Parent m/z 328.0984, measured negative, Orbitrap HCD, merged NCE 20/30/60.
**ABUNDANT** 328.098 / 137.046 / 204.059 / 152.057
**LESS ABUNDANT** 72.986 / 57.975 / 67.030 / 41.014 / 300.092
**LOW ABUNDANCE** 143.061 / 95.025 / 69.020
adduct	[M-H]-
neutral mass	329.1059
formula	C14H15N7OS
smiles	CC(C(=O)Nc1nnc(CCc2ccccc2)s1)n1cnnn1
